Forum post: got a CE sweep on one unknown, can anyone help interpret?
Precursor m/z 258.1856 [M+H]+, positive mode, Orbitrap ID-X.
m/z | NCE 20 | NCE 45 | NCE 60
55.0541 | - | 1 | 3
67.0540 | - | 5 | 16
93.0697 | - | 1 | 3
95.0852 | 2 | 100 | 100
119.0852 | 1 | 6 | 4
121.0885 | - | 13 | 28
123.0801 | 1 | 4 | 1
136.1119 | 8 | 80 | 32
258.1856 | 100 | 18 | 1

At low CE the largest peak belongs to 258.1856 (C17H24NO+); by high CE, 95.0852 (C7H11+) is largest.
Fragment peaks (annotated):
136.1119 C9H14N+, 121.0885 C8H11N+, 95.0852 C7H11+, 67.0540 C5H7+
Determine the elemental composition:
C17H23NO
Which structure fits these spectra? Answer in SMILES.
N(C(=O)C1CC2CCC1C2)c1c(C)cc(C)cc1C
